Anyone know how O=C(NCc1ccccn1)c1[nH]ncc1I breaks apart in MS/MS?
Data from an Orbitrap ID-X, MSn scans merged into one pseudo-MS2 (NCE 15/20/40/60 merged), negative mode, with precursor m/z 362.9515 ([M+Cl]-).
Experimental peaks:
30-100%: 126.905 [I-] 165.916 192.926 [C3H2IN2-] 326.975 [C10H8IN4O-]
5-30%: 65.014 [C3HN2-]
